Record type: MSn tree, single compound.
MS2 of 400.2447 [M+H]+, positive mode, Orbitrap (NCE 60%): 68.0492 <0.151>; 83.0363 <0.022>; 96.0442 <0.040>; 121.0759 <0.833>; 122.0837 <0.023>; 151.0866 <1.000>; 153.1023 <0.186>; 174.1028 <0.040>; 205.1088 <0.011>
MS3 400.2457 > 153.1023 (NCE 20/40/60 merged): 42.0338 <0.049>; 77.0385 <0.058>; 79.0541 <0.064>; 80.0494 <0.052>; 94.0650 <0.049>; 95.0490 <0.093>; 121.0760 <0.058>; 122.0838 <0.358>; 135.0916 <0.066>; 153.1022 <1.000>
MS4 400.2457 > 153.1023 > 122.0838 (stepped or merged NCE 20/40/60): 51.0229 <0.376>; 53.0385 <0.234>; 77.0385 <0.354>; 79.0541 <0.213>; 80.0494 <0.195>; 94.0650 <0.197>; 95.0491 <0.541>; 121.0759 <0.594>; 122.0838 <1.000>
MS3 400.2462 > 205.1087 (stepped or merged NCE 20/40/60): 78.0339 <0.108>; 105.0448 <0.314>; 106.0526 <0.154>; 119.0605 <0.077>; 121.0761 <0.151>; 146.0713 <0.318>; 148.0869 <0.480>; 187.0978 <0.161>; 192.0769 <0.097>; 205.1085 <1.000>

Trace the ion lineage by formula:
C20H30N7O2+ -(C12H17N5O)-> C8H13N2O+ -(CH3O)-> C7H10N2+
C20H30N7O2+ -(C10H17N3O)-> C10H13N4O+
Formula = C20H29N7O2
Smiles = CNC(=O)c1nc(C)c(C)c(N2CCC(NCc3nn(C)c4c3COCC4)C2)n1
